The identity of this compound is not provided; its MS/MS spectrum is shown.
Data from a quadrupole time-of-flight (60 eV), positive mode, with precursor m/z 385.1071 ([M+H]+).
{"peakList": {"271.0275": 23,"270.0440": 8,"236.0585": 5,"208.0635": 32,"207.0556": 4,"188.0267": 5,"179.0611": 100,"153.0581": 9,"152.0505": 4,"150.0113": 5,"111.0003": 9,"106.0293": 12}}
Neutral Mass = 384.0989
Precursor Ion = C19H18ClN4O3+
Fragments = 271.0275 C14H8ClN2O2+; 179.0611 C12H7N2+; 111.0003 C6H4Cl+
Formula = C19H17ClN4O3
Rdbe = 13
Groups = amide; lactam; benzene ring; piperazine; furan; pyrazole; aryl chloride
Smiles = CN1CCN(C(=O)c2cc(-c3ccco3)n(-c3cccc(Cl)c3)n2)CC1=O
